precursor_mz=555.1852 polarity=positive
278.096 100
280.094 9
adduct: [2M+H]+
formula: C13H15N3O2S
instrument: Bruker timsTOF Pro 2
collision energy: 20 eV
ccs: 218.8
